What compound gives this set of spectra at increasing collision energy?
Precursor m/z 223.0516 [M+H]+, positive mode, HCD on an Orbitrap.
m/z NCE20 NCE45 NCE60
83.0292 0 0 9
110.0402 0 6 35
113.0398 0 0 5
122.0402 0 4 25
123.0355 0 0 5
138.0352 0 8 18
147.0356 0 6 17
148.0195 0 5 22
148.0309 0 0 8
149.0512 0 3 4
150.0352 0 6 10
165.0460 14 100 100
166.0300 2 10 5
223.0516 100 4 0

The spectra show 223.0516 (C10H8FN2O3+) as the strongest signal at low energy, with 165.0460 (C8H6FN2O+) taking its place at high energy.
Q: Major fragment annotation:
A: 165.0460 C8H6FN2O+; 148.0195 C8H3FNO+; 147.0356 C8H4FN2+
Q: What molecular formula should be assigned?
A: C10H7FN2O3
Q: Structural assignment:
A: n1(CC(=O)O)cnc2ccc(F)cc2c1=O
Q: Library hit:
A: 2-(6-fluoro-4-oxo-3,4-dihydroquinazolin-3-yl)acetic acid
